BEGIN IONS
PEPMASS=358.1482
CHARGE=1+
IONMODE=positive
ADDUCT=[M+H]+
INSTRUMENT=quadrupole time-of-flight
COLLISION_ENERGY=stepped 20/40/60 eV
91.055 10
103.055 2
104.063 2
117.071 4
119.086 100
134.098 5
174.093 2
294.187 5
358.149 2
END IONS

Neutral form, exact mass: 357.1399
Precursor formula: C20H24NO3S+
Top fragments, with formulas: 134.098 C9H12N+; 119.086 C9H11+; 91.055 C7H7+
What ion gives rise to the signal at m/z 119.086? C9H11+
Precursor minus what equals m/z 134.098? C11H12O3S
Identify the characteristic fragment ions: 91.055 = benzyl/tropylium
Identify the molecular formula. C20H23NO3S
RDB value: 10
Functional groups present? amide; benzene ring
Give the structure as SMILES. Cc1ccc(C)c(CS(=O)(=O)CC(=O)N2CCc3ccccc3C2)c1
Name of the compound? 2-[(2,5-dimethylphenyl)methanesulfonyl]-1-(1,2,3,4-tetrahydroisoquinolin-2-yl)ethan-1-one
